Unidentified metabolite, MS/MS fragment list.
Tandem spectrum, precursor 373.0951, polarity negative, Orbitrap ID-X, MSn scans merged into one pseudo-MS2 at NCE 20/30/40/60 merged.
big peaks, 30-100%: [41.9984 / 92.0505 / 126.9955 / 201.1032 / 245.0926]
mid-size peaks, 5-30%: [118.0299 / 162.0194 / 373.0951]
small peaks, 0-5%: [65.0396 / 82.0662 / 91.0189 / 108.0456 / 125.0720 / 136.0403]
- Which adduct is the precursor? [M-H]-
- what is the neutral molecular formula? C19H19ClN2O4
- 2D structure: O=C(O)c1cccc(NC(=O)N2CCC(Oc3ccccc3Cl)CC2)c1
